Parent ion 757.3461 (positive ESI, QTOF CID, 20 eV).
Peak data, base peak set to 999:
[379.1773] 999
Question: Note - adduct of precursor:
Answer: [2M+H]+
Question: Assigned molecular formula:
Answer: C21H22N4O3
Question: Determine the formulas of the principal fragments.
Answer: 379.1773 C21H23N4O3+
